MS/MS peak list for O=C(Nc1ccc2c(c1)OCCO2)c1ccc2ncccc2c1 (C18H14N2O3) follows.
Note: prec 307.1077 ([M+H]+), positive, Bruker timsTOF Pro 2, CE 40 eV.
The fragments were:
peak 307.1085 I=30 [C18H15N2O3+]
peak 279.0762 I=2 [C16H11N2O3+]
peak 251.0823 I=100 [C15H11N2O2+]
peak 235.0869 I=4 [C15H11N2O+]
peak 223.0874 I=13
peak 207.0922 I=2
peak 156.0452 I=62 [C10H6NO+]
peak 151.0633 I=5 [C8H9NO2+]
peak 129.0580 I=61 [C9H7N+]
peak 128.0500 I=12 [C9H6N+]
peak 95.0372 I=2 [C5H5NO+]
CCS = 178.3
